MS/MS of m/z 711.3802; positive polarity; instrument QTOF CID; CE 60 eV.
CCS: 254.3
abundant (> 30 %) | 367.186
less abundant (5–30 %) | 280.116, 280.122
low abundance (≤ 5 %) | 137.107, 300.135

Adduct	[2M+Na]+
Neutral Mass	344.1961
Formula	C17H24N6O2
Fragments	367.186 C17H24N6NaO2+, 280.116 C13H15N5NaO+
Smiles	CN(C)C(=O)CC1(O)CCCN(c2ncnc3c2ncn3C2CC2)C1
